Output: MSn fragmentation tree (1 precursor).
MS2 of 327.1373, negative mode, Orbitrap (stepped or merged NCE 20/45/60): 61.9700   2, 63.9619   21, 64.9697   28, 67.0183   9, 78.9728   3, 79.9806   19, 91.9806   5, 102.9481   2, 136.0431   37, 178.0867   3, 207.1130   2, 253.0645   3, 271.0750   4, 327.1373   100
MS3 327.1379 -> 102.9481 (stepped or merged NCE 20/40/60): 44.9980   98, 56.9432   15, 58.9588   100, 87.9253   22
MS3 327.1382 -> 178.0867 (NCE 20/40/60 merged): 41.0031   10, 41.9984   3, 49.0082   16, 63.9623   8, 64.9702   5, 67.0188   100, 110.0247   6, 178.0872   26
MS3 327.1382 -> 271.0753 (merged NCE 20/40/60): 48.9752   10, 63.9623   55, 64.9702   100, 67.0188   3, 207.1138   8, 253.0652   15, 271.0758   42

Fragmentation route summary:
C15H23N2O4S- -(C5H11NO2S)-> C10H12NO2-
C15H23N2O4S- -(C4H8)-> C11H15N2O4S-
Adduct	[M-H]-
Formula	C15H24N2O4S
Smiles	CCCCS(=O)(=O)NCC1CCN(C(=O)c2ccoc2)CC1
